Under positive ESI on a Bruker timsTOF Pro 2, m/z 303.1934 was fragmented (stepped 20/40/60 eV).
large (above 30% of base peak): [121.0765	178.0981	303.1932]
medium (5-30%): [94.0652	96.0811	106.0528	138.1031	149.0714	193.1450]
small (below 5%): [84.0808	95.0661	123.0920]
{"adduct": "[M+H]+", "neutral_mass": "302.1855", "precursor_ion": "C15H23N6O+", "fragments": "178.0981 C9H12N3O+, 149.0714 C8H9N2O+, 138.1031 C7H12N3+, 121.0765 C7H9N2+, 106.0528 C6H6N2+", "formula": "C15H22N6O", "rdbe": "8", "groups": "amide; aniline nitrogen; pyridine", "smiles": "CC(C)c1nnc(CNC(=O)c2cc(N(C)C)ccn2)n1C", "name": "4-(dimethylamino)-N-{[4-methyl-5-(propan-2-yl)-4H-1,2,4-triazol-3-yl]methyl}pyridine-2-carboxamide"}
